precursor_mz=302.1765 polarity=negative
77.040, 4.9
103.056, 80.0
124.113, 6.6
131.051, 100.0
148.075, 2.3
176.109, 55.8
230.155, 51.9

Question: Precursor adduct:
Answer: [M-H]-
Question: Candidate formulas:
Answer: C18H25NO3 (+1.1 ppm), C8H23F2N7O3 (+2.4 ppm), C15H26FNO4 (-2.7 ppm), C12H26N5O2P (+4.5 ppm), C16H22FN5 (-7.1 ppm); 12 CHNOPSFCl formulas within 10 ppm
Question: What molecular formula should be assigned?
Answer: C18H25NO3
Question: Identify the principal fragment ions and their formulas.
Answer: 176.109 C11H14NO-, 131.051 C9H7O-, 103.056 C8H7-
Question: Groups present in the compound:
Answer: carboxylic acid, amide, benzene ring
Question: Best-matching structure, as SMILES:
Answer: CCN(C(=O)CCc1ccccc1C(=O)O)C1CCCCC1
Question: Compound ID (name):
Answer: 2-{2-[cyclohexyl(ethyl)carbamoyl]ethyl}benzoic acid
Question: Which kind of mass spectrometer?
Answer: Bruker timsTOF Pro 2
Question: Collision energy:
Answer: 40 eV
Question: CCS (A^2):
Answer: 173.9
